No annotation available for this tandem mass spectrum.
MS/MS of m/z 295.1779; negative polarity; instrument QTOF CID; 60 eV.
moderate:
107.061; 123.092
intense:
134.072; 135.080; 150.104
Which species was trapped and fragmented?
[M-H]-
Provide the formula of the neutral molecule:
C14H24N4O3
Substructure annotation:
alcohol, methoxy, urea, pyrimidine
Output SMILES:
COCCC(CO)NC(=O)Nc1cnc(C(C)(C)C)nc1
